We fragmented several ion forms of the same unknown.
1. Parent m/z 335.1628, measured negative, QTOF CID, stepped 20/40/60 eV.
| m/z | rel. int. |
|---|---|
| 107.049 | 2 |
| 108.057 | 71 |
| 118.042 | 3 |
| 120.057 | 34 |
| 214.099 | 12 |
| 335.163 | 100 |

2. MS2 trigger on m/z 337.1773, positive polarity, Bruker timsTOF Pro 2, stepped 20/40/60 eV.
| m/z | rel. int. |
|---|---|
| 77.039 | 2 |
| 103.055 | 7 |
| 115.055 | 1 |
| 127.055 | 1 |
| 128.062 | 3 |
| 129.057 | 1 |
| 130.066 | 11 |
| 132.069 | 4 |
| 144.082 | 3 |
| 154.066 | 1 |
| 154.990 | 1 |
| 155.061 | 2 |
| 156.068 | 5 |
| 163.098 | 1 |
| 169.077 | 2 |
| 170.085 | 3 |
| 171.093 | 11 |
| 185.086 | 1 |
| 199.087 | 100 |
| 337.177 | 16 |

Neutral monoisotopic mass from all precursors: 336.1701 from 335.1628 as [M-H]-, 336.1700 from 337.1773 as [M+H]+.
Write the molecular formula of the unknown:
C18H20N6O
Can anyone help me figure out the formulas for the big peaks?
from the [M+H]+ precursor, 199.087 C12H11N2O+; 171.093 C11H11N2+; 170.085 C11H10N2+; 156.068 C10H8N2+; 130.066 C9H8N+
Propose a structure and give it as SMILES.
Cc1cc(C)n(-c2ccc(C(=O)N3CCCC3c3nc[nH]n3)cc2)n1
